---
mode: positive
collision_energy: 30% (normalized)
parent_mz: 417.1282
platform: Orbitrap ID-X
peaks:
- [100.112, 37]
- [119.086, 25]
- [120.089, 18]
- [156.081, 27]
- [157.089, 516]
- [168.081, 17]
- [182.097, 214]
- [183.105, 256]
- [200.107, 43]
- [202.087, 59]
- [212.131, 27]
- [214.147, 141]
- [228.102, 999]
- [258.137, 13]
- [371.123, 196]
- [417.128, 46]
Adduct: [M+H]+
Neutral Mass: 416.1206
Precursor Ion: C21H22FN2O4S+
Formula: C21H21FN2O4S
Rdbe: 12
Groups: carboxylic acid, sulfonamide, benzene ring, indole, aryl fluoride
Smiles: CN(C1CCc2c(CC(=O)O)c3ccccc3n2C1)S(=O)(=O)c1ccc(F)cc1
